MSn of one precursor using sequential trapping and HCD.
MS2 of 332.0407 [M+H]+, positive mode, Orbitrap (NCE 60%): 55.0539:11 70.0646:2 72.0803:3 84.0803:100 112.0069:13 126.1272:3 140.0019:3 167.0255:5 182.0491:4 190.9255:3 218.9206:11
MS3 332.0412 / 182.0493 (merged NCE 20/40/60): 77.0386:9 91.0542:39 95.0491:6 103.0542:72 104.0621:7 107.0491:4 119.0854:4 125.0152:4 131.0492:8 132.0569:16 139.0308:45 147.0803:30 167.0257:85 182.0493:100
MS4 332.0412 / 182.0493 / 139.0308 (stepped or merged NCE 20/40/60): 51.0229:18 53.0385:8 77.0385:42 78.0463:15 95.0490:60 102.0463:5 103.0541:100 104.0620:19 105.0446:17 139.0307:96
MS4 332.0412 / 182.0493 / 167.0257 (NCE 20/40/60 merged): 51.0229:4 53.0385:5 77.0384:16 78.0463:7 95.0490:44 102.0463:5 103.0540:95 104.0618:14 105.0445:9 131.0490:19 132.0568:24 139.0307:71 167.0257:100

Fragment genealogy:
C14H20BrClNO+, minus C4H9BrN gives C10H11ClO+, minus C2H3O gives C8H8Cl+
C14H20BrClNO+, minus C4H9BrN gives C10H11ClO+, minus CH3 gives C9H8ClO+
Composition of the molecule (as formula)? C14H19BrClNO
Which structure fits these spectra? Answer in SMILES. Clc1cc(Br)ccc1OCCCCN1CCCC1
